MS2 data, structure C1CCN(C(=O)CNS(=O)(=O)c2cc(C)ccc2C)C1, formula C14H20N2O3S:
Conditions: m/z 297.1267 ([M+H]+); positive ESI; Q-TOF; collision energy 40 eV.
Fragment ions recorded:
70.065 3
72.081 6
77.039 12
79.054 16
98.060 12
103.055 11
105.070 100
134.027 3
191.049 2
Ion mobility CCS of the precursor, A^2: 169.2
